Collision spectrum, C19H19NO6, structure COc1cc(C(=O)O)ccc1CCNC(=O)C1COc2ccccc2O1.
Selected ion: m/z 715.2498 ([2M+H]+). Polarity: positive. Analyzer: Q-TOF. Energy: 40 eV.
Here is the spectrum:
# mz  Intensity
91.0539  0.024
135.0444  0.232
161.0587  0.049
179.0702  0.110
206.0822  0.024
340.1196  0.677
358.1289  1.000
Collision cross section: 244.7
